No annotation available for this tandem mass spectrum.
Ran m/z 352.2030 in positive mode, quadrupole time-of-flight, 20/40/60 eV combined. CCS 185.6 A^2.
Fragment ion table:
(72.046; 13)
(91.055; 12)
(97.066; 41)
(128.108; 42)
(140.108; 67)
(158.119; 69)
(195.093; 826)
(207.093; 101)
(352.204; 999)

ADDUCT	[M+H]+
NEUTRAL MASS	351.1947
FORMULA	C21H25N3O2
SMILES	CN(Cc1c(-c2ccccc2)nc2ccccn12)CC1(O)CCOCC1
